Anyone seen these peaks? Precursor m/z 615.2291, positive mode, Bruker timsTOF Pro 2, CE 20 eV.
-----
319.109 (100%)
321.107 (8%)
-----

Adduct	[2M+Na]+
Formula	C14H20N2O3S
Fragments	319.109 C14H20N2NaO3S+
Rdbe	6
